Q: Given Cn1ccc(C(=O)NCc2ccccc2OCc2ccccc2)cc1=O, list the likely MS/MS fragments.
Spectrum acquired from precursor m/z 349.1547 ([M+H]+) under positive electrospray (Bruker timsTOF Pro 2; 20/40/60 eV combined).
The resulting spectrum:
large (> 30 %): [91.0555 [C7H7+] 109.0532 [C6H7NO+] 122.0610 [C7H8NO+] 349.1552 [C21H21N2O3+]]
medium (5–30 %): [153.0664 [C7H9N2O2+] 241.0742 243.1135 [C14H15N2O2+] 258.1009 [C14H14N2O3+]]
Collision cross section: 181.6
